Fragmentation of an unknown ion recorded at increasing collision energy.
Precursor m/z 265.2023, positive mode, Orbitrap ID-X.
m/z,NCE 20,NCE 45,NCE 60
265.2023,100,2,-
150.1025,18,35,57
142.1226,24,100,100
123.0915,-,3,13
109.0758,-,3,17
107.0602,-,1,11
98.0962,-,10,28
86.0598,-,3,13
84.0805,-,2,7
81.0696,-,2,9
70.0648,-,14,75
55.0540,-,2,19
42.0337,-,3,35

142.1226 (C8H16NO+) becomes the base peak at high energy, while 265.2023 (C14H25N4O+) holds that role at low energy.
Question: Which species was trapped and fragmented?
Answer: [M+H]+
Question: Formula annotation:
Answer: C14H24N4O
Question: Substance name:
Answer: N-[2-(2,2-dimethylmorpholin-4-yl)ethyl]-2,6-dimethylpyrimidin-4-amine
Question: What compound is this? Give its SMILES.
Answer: Cc1cc(NCCN2CCOC(C)(C)C2)nc(C)n1
